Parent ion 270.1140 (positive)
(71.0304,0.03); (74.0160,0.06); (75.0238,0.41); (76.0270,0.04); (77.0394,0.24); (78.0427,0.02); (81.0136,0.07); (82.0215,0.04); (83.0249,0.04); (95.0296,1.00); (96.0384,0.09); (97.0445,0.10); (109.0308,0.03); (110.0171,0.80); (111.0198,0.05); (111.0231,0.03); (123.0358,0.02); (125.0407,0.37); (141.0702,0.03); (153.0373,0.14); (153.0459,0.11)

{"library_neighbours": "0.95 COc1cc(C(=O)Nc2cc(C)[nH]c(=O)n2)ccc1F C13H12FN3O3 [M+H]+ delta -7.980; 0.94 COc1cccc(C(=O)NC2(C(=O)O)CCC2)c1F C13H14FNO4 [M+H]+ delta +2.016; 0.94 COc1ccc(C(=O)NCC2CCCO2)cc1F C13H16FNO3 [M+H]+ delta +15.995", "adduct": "[M+H]+", "neutral_mass": "269.1063", "formula": "C13H16FNO4", "precursor_ion": "C13H17FNO4+", "fragments": "125.0407 C7H6FO+; 110.0171 C6H3FO+; 95.0296 C6H4F+", "smiles": "COc1cc(C(=O)NCC(C)(C)C(=O)O)ccc1F", "instrument": "Bruker timsTOF Pro 2", "collision_energy": "60 eV", "ccs": "229.6"}
